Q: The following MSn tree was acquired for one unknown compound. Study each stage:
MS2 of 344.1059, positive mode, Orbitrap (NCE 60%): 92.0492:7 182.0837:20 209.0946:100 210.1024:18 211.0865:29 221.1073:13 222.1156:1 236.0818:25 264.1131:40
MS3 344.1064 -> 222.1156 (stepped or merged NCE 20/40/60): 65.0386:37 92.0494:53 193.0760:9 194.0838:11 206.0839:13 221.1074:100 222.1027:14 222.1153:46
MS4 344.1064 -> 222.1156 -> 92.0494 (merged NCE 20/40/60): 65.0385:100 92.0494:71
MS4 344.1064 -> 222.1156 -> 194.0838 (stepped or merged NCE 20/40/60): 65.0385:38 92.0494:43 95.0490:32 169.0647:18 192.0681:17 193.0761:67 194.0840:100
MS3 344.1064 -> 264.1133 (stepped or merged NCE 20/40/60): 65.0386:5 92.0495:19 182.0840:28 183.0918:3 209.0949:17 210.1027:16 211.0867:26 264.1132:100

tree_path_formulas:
C17H18N3O3S+ -(CH4O2S)-> C16H14N3O+
adduct	[M+H]+
formula	C17H17N3O3S
smiles	CS(=O)(=O)CCC(=O)Nc1ccc(-n2cnc3ccccc32)cc1
